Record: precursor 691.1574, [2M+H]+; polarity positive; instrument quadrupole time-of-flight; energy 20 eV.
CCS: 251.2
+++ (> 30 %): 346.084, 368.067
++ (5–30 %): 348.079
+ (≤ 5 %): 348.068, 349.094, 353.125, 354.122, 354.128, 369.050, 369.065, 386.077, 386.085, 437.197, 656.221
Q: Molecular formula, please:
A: C14H14F3N3O2S
Q: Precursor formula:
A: C28H29F6N6O4S2+
